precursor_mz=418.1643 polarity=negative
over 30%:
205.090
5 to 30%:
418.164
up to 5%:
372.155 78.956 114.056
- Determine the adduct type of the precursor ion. [M+HCOO]-
- Formulas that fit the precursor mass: C10H28N7O4PS (0.0 ppm), C19H23F4NO2 (-1.1 ppm), C16H27N3O5S (-2.8 ppm), C13H29Cl2N5O3 (+3.6 ppm), C14H26F3N3O3S (+3.8 ppm); 71 CHNOPSFCl formulas within 10 ppm
- Neutral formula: C16H27N3O5S
- What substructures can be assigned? alcohol; sulfonamide; pyrrolidine
- Any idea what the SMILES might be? Cc1noc(C2CC(O)CN2S(=O)(=O)CC(C)COC2CCCC2)n1
- Instrument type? Bruker timsTOF Pro 2
- Which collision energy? 20 eV
- Collision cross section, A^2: 199.4
